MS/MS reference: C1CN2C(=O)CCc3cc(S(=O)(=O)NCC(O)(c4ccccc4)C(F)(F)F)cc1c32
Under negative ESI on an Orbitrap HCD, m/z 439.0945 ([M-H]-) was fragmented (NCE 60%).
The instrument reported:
63.9619 34 O2S-
68.9951 117 CF3-
155.0305 42
170.0602 125
172.0758 999
188.0706 30
236.0376 961 C11H10NO3S-
251.0481 36
